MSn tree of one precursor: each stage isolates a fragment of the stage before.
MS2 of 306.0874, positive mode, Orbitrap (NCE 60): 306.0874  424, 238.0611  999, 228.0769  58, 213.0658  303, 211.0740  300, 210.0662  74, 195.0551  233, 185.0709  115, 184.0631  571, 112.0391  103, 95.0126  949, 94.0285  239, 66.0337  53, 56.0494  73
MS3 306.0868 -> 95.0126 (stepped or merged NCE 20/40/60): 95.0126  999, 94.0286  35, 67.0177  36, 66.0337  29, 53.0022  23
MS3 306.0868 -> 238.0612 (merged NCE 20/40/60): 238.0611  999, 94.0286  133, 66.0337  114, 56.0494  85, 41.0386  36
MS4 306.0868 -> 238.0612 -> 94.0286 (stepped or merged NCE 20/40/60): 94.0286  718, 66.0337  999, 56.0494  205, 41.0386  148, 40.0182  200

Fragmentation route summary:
C17H12N3O3+ -(C12H9N3O)-> C5H3O2+
C17H12N3O3+ -(C4H4O)-> C13H8N3O2+ -(C8H4N2O)-> C5H4NO+
ADDUCT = [M+H]+
FORMULA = C17H11N3O3
SMILES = O=C(Nc1cccc(-c2nc3ncccc3o2)c1)c1ccco1
